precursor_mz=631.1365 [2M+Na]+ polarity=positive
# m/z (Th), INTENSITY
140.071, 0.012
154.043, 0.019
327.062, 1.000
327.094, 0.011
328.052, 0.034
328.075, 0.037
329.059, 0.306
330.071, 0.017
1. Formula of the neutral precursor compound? C14H13ClN4O2
2. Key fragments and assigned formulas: 327.062 C14H13ClN4NaO2+
3. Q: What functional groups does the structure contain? amide, benzene ring, pyrazole, aryl chloride
4. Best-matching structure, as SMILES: N1(C(=O)C(=O)NCc2cc[nH]n2)CCc2c(Cl)cccc21
5. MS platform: Bruker timsTOF Pro 2
6. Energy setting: 40 eV
7. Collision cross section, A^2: 249.4
